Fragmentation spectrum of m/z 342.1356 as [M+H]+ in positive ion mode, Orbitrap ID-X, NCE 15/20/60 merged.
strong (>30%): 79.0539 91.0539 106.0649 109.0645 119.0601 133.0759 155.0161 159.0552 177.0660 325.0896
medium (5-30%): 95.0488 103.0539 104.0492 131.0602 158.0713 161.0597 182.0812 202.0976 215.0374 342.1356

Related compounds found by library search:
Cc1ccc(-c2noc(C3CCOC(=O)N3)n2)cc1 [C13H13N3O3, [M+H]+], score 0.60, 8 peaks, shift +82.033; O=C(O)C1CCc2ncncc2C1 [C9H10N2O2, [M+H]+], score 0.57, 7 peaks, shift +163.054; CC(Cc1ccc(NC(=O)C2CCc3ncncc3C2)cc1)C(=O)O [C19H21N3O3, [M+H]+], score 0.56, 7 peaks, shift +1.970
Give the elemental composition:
C17H16FN5O2
Assign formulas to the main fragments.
106.0649 C7H8N+, 91.0539 C7H7+, 79.0539 C6H7+
Rings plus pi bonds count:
12
Structural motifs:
amide, benzene ring, aryl fluoride
Molecular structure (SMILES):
C(=O)(NCCOc1ccc(F)cc1)c1nnn(-c2ccc(C)cc2)n1
